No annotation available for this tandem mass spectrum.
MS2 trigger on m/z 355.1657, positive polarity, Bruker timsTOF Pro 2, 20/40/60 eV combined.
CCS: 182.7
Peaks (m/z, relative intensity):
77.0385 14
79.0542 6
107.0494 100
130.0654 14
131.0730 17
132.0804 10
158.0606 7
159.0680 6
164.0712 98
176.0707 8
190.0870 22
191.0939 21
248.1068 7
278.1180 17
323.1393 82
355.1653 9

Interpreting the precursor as [M+H]+ gives M = 355.1657 - 1.0073, i.e. 354.1584 Da.
66 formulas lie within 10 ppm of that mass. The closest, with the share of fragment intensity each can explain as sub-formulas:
C20H22N2O4 +1.3 ppm, 100%
C14H23N6O3P +4.2 ppm, 100%
C13H19FN8O3 +5.7 ppm, 100%
Candidate C20H22N2O4 preferred (+1.3 ppm, RDBE 11); candidates such as C14H23N6O3P achieve the same coverage only with more heteroatom kinds.
Assigned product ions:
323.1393 C19H19N2O3+, loss of methanol (CH4O)
191.0939 C11H13NO2+, loss of C9H10NO2
190.0870 C11H12NO2+, loss of C9H11NO2
164.0712 C9H10NO2+, loss of C11H13NO2
107.0494 C7H7O+, loss of C13H16N2O3
Annotated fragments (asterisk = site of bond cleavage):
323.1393 *C(=O)c1cccc2c1CCCN2Cc1cccc(OCC(N)=O)c1
191.0939 *N1CCCc2c(C(=O)OC)cccc21
190.0870 *N1CCCc2c(C(=O)OC)cccc21
164.0712 *Cc1cccc(OCC(N)=O)c1
Compound: methyl 1-{[3-(carbamoylmethoxy)phenyl]methyl}-1,2,3,4-tetrahydroquinoline-5-carboxylate. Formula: C20H22N2O4. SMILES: COC(=O)c1cccc2c1CCCN2Cc1cccc(OCC(N)=O)c1.
